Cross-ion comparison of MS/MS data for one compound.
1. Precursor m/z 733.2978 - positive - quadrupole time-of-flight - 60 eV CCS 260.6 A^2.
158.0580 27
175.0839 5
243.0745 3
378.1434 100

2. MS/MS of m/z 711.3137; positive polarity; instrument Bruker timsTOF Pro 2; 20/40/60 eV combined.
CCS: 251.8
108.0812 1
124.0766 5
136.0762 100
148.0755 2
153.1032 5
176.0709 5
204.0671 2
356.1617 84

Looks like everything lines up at 355.1543 from 733.2978 as [2M+Na]+, 355.1532 from 711.3137 as [2M+H]+ neutral.
Formula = C19H21N3O4
Fragments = from the [2M+H]+ precursor, 356.1617 C19H22N3O4+, 176.0709 C10H10NO2+, 153.1032 C8H13N2O+, 136.0762 C8H10NO+, 124.0766 C7H10NO+
Smiles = Cc1cc(C)c(CNC(=O)CN2C(=O)C(C)Oc3ccccc32)c(=O)[nH]1
